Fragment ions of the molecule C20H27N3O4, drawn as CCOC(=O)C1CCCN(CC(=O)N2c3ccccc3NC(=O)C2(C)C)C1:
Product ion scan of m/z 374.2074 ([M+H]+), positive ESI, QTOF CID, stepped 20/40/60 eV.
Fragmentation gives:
[99.045, 13] "C5H7O2+" | [127.076, 4] "C7H11O2+"
[142.087, 21] "C7H12NO2+" | [170.119, 100] "C9H16NO2+"
[374.208, 16] "C20H28N3O4+"
Ion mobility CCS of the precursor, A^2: 194.8
